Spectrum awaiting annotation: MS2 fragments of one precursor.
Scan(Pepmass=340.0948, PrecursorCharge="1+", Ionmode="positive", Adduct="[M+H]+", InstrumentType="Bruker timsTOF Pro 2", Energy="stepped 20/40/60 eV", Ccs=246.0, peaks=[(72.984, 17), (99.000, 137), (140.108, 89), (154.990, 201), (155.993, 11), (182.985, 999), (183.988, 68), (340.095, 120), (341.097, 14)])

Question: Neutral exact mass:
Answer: 339.0874
Question: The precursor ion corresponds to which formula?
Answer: C16H19ClNO5+
Question: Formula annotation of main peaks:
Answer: 182.985 C8H4ClO3+, 154.990 C7H4ClO2+, 140.108 C8H14NO+, 99.000 C5H4Cl+
Question: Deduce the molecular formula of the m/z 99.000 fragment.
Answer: C5H4Cl+
Question: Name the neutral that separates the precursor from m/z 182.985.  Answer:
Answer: C8H15NO2
Question: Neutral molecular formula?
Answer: C16H18ClNO5
Question: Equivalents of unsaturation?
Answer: 8
Question: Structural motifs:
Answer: carboxylic acid; amide; benzene ring; piperidine; aryl chloride
Question: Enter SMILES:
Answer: O=C(O)CCC1CCCCN1C(=O)c1cc(Cl)c2c(c1)OCO2
Question: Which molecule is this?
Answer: 3-[1-(7-chloro-1,3-dioxaindane-5-carbonyl)piperidin-2-yl]propanoic acid
